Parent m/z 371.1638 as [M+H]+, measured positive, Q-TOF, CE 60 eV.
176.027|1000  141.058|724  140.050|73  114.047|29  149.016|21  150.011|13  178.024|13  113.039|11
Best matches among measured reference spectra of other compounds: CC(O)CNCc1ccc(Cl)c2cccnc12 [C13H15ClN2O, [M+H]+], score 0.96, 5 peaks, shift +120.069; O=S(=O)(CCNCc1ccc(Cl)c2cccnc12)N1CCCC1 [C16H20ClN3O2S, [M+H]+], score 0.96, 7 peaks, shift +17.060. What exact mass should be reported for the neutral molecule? 370.1560. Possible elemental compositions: C20H23ClN4O (+1.3 ppm), C11H24F5N4O2P (+2.2 ppm), C10H24ClFN10S (-3.6 ppm), C20H28F2S2 (-9.5 ppm); 84 CHNOPSFCl formulas within 10 ppm. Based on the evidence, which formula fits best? C20H23ClN4O. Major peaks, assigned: 176.027 C10H7ClN+; 141.058 C10H7N+; 140.050 C10H6N+. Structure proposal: OCCn1nccc1C1CCN(Cc2cc(Cl)cc3cccnc23)CC1. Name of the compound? 2-(5-{1-[(6-chloroquinolin-8-yl)methyl]piperidin-4-yl}-1H-pyrazol-1-yl)ethan-1-ol.
